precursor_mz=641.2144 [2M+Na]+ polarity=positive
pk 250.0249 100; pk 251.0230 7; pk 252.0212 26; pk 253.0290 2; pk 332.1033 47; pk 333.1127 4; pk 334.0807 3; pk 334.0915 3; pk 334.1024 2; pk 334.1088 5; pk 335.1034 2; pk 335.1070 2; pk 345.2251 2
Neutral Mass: 309.1132
Formula: C16H20ClNO3
Smiles: O=C(CCNC(=O)c1ccc(Cl)cc1)OC1CCCCC1
Name: cyclohexyl 3-[(4-chlorophenyl)formamido]propanoate
Instrument: Bruker timsTOF Pro 2
Collision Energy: 60 eV
Ccs: 254.3
